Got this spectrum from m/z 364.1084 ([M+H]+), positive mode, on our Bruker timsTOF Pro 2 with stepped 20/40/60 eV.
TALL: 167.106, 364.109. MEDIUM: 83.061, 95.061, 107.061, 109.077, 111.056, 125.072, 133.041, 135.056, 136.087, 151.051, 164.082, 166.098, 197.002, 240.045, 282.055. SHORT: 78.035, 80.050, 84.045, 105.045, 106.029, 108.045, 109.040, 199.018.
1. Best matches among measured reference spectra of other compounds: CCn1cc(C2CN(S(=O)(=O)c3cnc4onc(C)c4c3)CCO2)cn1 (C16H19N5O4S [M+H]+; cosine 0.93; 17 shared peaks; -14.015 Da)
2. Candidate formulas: C23H13N3O2 (+1.0 ppm), C15H17N5O4S (+2.7 ppm), C10H24Cl2N5O3P (+4.8 ppm), C10H17F4N5O3S (+6.3 ppm), C12H19Cl2N7O2 (+9.4 ppm); 110 CHNOPSFCl formulas within 10 ppm
3. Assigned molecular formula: C15H17N5O4S
4. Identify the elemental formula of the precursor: C15H18N5O4S+
5. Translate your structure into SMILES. Cc1noc2ncc(S(=O)(=O)N3CCOC(c4cnn(C)c4)C3)cc12
